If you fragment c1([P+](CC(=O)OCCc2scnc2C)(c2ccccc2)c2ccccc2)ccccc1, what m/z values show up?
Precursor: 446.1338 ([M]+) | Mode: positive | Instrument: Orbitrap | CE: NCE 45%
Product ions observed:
> '99.026': 2
> '126.037': 19 [C6H8NS+]
> '262.090': 7
> '275.099': 4 [C19H16P+]
> '277.115': 3 [C19H18P+]
> '303.094': 4 [C20H16OP+]
> '321.104': 100 [C20H18O2P+]
